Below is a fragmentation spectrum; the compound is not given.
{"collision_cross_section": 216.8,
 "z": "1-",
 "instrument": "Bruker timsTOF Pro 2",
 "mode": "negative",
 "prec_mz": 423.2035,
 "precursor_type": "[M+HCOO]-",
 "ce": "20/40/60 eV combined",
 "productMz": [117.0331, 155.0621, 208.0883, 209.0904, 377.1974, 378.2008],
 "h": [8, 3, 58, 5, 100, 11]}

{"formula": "C22H26N4O2", "groups": "amide; benzene ring; pyridine; pyrazole", "smiles": "CCOC1CC(CCNC(=O)c2cnc3c(cnn3Cc3ccccc3)c2)C1"}
